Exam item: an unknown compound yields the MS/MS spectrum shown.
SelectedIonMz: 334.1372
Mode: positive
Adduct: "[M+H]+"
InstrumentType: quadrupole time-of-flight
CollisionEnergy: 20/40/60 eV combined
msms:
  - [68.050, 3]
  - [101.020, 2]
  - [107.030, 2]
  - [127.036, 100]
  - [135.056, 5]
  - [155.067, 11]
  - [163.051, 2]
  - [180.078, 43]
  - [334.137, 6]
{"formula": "C17H17F2N3O2", "smiles": "[nH]1c(C2CC2)nc(C(=O)NC(CC)c2cc(F)ccc2F)cc1=O", "name": "2-cyclopropyl-N-[1-(2,5-difluorophenyl)propyl]-6-oxo-1,6-dihydropyrimidine-4-carboxamide"}
